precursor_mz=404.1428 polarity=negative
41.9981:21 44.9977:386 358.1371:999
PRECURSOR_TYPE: [M+HCOO]-
Neutral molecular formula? C19H19F2N3O2
State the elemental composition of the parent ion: C20H20F2N3O4-
Assigned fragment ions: 358.1371 C19H18F2N3O2-
Structural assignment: O=C(Nc1ccc2c(n1)CCC2)N1CC(O)CC1c1ccc(F)c(F)c1
Instrument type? Orbitrap ID-X
CE: 15% (normalized)
